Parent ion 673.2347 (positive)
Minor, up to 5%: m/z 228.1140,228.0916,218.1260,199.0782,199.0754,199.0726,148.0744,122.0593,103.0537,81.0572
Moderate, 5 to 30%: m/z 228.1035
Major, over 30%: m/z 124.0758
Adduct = [2M+H]+
Formula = C16H20N2O4S
Groups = tertiary amine; sulfonamide; benzene ring; furan
Smiles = C1CN(Cc2ccc(S(=O)(=O)N(C)C)o2)Cc2ccccc2O1
Instrument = Bruker timsTOF Pro 2
Collision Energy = 60 eV
Ccs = 237.9
